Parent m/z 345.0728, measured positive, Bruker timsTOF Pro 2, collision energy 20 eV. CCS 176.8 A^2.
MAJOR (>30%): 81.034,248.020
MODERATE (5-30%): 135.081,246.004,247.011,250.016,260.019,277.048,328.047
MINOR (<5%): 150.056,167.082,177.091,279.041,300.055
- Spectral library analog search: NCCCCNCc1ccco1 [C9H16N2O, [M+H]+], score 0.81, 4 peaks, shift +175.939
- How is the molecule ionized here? [M+H]+
- Give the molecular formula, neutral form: C17H16N2O2S2
- Top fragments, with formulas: 328.047 C17H14NO2S2+, 277.048 C13H13N2OS2+, 248.020 C12H10NOS2+, 81.034 C5H5O+
- 2D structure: S1CCc2c(sc(-n3cccc3)c2C(=O)NCc2ccco2)C1
